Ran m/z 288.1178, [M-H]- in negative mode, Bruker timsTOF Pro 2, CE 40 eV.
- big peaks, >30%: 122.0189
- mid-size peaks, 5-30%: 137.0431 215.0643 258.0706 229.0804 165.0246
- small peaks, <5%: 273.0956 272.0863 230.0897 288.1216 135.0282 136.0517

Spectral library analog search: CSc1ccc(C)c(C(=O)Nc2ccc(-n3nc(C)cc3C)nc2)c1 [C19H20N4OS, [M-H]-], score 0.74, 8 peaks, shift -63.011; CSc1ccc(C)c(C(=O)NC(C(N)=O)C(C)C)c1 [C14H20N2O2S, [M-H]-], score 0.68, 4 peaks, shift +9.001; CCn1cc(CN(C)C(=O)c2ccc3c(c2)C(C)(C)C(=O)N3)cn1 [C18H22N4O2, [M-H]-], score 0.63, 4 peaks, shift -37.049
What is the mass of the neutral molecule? 289.1249
Based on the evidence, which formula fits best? C15H19N3OS
Present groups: amide, thioether, benzene ring, pyrazole
What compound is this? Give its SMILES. CSc1ccc(C)c(C(=O)Nc2c(C)c(C)nn2C)c1
